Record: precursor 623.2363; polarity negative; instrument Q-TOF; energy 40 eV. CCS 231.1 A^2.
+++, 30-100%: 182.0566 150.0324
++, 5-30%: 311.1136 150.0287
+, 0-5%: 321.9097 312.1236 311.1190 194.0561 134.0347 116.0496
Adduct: [2M-H]-
Formula: C16H16N4O3
Smiles: COC(=O)C(Cc1c[nH]c2ccccc12)NC(=O)c1cc[nH]n1
